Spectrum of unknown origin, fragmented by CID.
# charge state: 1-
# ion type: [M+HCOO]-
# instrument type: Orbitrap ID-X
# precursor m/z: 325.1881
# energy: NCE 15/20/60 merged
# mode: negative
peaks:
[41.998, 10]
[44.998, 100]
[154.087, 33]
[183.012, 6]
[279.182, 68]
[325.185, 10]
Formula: C14H24N4O2
Smiles: CCc1nn(C)cc1NC(=O)NCC1(O)CCCCC1
